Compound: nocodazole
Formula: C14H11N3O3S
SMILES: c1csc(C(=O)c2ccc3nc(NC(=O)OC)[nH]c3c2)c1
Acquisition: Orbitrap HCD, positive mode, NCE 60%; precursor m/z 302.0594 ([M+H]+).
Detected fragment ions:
over 30% at m/z 110.9895.
5 to 30% at m/z 270.0334.
up to 5% at m/z 62.0181 / 186.0295.
